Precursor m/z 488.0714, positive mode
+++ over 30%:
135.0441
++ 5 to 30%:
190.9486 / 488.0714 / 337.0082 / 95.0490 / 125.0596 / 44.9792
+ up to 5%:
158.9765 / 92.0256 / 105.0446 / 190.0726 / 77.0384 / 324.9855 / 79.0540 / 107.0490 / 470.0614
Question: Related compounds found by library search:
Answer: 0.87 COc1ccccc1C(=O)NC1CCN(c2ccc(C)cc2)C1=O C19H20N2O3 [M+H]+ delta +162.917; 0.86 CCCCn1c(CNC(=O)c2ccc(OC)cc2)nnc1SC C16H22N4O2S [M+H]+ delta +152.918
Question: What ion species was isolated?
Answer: [M+H]+
Question: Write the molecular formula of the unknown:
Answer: C22H19Cl2N5O2S
Question: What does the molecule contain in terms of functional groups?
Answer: amide, methoxy, thioether, benzene ring, aryl chloride
Question: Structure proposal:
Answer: COc1ccc(C(=O)NCCc2nnc3ccc(SCc4ccc(Cl)cc4Cl)nn23)cc1
Question: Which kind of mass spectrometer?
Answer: Orbitrap ID-X
Question: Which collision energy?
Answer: merged NCE 20/30/60
